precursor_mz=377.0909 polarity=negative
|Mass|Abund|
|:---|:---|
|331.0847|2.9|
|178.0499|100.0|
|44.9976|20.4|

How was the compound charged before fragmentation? [M+HCOO]-. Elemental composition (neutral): C17H17ClN2O3. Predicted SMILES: Cc1ccc(N2CC(C(=O)NCc3ccco3)CC2=O)cc1Cl. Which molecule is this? 1-(3-chloro-4-methylphenyl)-N-(furan-2-ylmethyl)-5-oxopyrrolidine-3-carboxamide. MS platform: Orbitrap ID-X. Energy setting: NCE 20%.
